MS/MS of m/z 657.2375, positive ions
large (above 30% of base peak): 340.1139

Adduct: [2M+Na]+
Formula: C15H18F3NO3
Precursor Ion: C30H36F6N2NaO6+
Instrument: Bruker timsTOF Pro 2
Collision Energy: 20 eV
Ccs: 250.3
